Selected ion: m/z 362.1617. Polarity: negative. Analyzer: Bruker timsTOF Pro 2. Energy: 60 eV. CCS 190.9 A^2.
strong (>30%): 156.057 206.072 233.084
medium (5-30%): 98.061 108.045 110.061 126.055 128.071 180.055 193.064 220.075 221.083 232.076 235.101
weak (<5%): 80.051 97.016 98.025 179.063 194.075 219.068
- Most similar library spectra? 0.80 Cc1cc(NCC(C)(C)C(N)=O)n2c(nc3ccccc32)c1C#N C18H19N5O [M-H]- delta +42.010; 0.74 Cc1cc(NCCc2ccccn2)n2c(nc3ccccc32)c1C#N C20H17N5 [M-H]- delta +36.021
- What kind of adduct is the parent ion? [M-H]-
- Which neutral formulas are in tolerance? C20H21N5O2 (-1.5 ppm), C14H26ClN5O4 (+4.5 ppm), C14H23F2N5O4 (-7.8 ppm); 55 CHNOPSFCl formulas within 10 ppm
- Formula: C20H21N5O2
- In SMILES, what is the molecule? c12ccccc1n1c(NCC3(C(N)=O)CCOCC3)cc(C)c(C#N)c1n2
